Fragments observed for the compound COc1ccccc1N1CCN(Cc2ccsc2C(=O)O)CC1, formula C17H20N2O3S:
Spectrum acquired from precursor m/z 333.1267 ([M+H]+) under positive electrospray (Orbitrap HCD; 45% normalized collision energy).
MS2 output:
	135.0678, 3.1
	141.0004, 10.8
	150.0912, 100.0
	166.0322, 2.2
	190.1100, 4.6
	192.1256, 5.4
